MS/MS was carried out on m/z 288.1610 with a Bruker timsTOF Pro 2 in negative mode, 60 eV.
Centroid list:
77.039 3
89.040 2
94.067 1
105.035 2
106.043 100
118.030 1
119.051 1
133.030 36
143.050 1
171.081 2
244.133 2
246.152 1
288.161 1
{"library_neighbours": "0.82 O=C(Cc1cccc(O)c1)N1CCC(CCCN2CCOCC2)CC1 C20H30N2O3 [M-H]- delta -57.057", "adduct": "[M-H]-", "formula": "C17H23NO3", "fragments": "133.030 C8H5O2-; 106.043 C7H6O-; 77.039 C6H5-", "smiles": "C1COCCC12CCN(C(=O)Cc1cccc(O)c1)CC2"}
